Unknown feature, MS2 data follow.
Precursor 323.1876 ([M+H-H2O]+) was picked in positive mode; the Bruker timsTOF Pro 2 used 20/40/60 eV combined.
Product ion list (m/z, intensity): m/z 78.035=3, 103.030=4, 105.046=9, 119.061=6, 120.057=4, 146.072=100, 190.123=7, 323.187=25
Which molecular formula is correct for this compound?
C19H24N4O2
Give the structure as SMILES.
COc1ccccc1CCC(=O)N1CCN(c2ccnc(C)n2)CC1
Which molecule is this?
3-(2-methoxyphenyl)-1-[4-(2-methylpyrimidin-4-yl)piperazin-1-yl]propan-1-one
